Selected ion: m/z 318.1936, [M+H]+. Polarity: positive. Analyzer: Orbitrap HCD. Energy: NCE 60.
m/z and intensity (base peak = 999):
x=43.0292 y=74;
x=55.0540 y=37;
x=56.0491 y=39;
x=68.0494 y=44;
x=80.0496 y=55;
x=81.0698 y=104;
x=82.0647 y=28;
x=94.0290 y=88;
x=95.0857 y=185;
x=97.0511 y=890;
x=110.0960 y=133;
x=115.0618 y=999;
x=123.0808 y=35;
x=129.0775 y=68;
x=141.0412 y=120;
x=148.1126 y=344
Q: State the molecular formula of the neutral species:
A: C16H23N5O2
Q: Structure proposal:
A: C1CCCC(CC(=O)Nc2n[nH]c(COC)n2)(n2cccc2)C1
